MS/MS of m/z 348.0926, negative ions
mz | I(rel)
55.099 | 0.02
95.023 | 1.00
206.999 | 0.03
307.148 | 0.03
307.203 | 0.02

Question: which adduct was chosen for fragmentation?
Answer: [M-H]-
Question: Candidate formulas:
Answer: C17H17ClFN3O2 (+1.6 ppm), C17H19NO5S (+4.2 ppm), C10H19F4N5S2 (-5.5 ppm), C18H12FN5O2 (+6.8 ppm); 83 CHNOPSFCl formulas within 10 ppm
Question: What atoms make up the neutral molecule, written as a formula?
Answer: C17H17ClFN3O2
Question: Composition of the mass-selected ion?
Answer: C17H16ClFN3O2-
Question: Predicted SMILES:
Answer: O=C(CCn1cnccc1=O)NC1CCCc2c(F)cc(Cl)cc21
Question: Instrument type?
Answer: Bruker timsTOF Pro 2
Question: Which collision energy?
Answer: 20 eV
Question: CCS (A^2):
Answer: 200.9
